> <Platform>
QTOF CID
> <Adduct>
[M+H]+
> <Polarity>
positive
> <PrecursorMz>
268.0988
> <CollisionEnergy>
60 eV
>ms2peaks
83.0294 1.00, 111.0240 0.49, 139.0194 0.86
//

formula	C13H14FNO4
smiles	COC(=O)CN(C(=O)c1ccc(O)cc1F)C1CC1
name	methyl 2-[N-cyclopropyl-1-(2-fluoro-4-hydroxyphenyl)formamido]acetate
